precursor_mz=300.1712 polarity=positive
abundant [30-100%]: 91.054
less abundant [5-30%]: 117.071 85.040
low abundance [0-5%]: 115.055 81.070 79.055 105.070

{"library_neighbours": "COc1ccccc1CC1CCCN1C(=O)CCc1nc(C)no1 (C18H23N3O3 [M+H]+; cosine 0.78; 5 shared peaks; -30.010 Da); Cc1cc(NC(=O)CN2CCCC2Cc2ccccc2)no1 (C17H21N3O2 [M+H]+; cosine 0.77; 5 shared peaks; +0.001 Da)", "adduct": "[M+H]+", "formula": "C17H21N3O2", "rdbe": "9", "smiles": "Cc1nnc(CNC(=O)C2CCC(c3ccccc3)CC2)o1", "instrument": "Bruker timsTOF Pro 2", "collision_energy": "60 eV", "ccs": "180.4"}
